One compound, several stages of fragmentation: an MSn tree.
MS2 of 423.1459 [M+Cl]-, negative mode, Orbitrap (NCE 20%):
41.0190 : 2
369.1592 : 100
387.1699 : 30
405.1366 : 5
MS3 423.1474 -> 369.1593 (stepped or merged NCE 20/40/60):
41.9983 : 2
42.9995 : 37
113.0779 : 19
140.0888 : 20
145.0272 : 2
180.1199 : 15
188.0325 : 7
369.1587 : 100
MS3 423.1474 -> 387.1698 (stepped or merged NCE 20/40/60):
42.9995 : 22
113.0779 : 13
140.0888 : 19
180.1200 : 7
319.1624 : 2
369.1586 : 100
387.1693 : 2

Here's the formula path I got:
C17H24BClF3N2O4- -(ClH3O)-> C17H21BF3N2O3-
C17H24BClF3N2O4- -(ClH)-> C17H23BF3N2O4-
1. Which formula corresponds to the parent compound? C17H24BF3N2O4
2. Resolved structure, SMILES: CC(C)CC(NC(=O)C(C)(C)NC(=O)c1ccccc1C(F)(F)F)B(O)O
